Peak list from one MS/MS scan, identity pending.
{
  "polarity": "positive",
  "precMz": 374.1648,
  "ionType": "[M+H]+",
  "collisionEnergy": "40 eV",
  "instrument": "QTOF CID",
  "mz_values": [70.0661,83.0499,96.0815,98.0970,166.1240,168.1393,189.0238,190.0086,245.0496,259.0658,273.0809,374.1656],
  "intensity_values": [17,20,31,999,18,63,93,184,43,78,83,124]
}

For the [M+H]+ case the neutral comes to 374.1648 - 1.0073 = 373.1575 Da.
10 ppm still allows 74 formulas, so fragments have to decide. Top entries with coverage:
C18H23N5O2S +0.7 ppm, 100%
C13H26F2N3O5P -0.8 ppm, 100%
C14H26ClF2N3O4 -1.3 ppm, 100%
C16H28N3O3PS -3.7 ppm, 100%
C17H28ClN3O2S -4.2 ppm, 100%
Equal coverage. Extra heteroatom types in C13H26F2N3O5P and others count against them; C18H23N5O2S stands (+0.7 ppm, RDBE 10).
Reading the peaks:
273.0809 C13H13N4OS+, loss of C5H11NO
259.0658 C12H11N4OS+, loss of C6H13NO
245.0496 C11H9N4OS+, loss of C7H15NO
190.0086 C8H4N3OS+, loss of C10H20N2O
189.0238 C8H5N4S+, loss of C10H19NO2
168.1393 C10H18NO+, loss of C8H6N4OS
98.0970 C6H12N+, loss of C12H12N4O2S
Candidate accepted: O=C(NC1CCN(CC2CCOC2)CC1)c1csc(-c2cnccn2)n1, C18H23N5O2S.
